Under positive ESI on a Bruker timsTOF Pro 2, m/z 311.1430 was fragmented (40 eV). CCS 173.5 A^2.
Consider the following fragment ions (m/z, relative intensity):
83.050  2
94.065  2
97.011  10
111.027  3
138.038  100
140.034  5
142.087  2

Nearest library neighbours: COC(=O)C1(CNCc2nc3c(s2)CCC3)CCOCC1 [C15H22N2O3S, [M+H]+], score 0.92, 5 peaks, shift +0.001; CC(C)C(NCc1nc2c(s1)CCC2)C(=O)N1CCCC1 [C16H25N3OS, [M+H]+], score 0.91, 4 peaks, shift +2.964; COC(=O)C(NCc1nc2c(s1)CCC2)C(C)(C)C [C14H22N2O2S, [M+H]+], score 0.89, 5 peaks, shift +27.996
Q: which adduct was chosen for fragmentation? [M+H]+
What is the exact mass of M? 310.1351
Candidate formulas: C15H22N2O3S (+2.0 ppm), C13H24FO5P (+3.8 ppm), C15H25ClF2S (+7.6 ppm); 37 CHNOPSFCl formulas within 10 ppm
Which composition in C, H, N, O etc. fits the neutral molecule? C15H22N2O3S
What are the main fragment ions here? 138.038 C7H8NS+
rdbe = 6
Which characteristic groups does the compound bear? ester, methoxy, tertiary amine, thiazole
What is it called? methyl 2-[({4H,5H,6H-cyclopenta[d][1,3]thiazol-2-yl}methyl)(oxan-4-yl)amino]acetate
Candidate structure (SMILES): COC(=O)CN(Cc1nc2c(s1)CCC2)C1CCOCC1
